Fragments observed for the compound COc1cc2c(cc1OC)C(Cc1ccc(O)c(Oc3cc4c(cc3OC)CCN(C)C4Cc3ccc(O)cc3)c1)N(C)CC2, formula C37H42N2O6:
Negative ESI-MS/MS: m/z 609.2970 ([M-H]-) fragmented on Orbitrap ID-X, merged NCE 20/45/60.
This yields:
+++ (30-100%): [106.0419 [C7H6O-] 250.0872 [C16H12NO2-] 282.1135 [C17H16NO3-]]
++ (5-30%): [121.0293 [C7H5O2-] 297.1368 [C18H19NO3-] 609.2959 [C37H41N2O6-]]
